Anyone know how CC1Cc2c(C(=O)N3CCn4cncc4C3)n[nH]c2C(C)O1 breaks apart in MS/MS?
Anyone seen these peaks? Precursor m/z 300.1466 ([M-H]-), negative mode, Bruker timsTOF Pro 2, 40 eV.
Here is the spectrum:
(107.061, 65)|(133.075, 4)|(145.039, 4)|(149.075, 4)|(176.083, 100)|(177.080, 4)|(220.109, 15)
